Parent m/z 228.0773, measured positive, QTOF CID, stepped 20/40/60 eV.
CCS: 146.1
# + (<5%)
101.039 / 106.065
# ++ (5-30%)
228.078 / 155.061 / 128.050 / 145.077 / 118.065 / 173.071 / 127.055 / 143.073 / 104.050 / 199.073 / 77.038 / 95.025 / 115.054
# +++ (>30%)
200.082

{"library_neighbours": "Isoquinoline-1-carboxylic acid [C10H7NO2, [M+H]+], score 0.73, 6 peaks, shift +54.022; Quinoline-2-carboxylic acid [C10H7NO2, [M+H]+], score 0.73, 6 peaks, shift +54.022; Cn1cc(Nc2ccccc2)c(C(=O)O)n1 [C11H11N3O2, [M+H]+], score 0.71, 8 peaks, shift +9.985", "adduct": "[M+H-CH3OH]+", "candidate_formulas": "C6H19ClN5O2P (-1.0 ppm), C13H13N3O3 (+2.1 ppm), C10H14FN3O4 (-2.3 ppm), C11H18NO4P (-4.3 ppm), C7H14N7O2P (+6.1 ppm); 21 CHNOPSFCl formulas within 10 ppm", "formula": "C13H13N3O3", "diagnostic_ions": "77.038 = phenyl", "smiles": "C(=O)(Cc1cccc(NC(=O)c2cc[nH]n2)c1)OC"}
